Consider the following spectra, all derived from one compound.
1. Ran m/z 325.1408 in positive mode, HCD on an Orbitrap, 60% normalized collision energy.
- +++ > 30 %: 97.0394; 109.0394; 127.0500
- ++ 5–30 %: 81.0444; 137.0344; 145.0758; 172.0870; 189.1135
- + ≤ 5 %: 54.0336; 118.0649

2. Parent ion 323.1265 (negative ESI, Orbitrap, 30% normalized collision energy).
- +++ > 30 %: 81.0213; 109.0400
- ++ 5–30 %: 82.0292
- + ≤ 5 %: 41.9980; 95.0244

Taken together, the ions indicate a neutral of 324.1335 from 325.1408 as [M+H]+, 324.1338 from 323.1265 as [M-H]-.
formula	C16H16N6O2
fragments	from the [M-H]- precursor, 109.0400 C5H5N2O-
smiles	Cn1nccc1-c1cncc(CNC(=O)Cn2ncccc2=O)c1
